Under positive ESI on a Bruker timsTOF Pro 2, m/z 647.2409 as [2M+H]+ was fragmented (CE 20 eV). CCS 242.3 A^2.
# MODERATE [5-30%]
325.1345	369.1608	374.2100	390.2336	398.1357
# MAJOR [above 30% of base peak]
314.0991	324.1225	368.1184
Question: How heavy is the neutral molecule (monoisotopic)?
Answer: 323.1182
Question: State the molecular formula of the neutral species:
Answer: C17H14FN5O
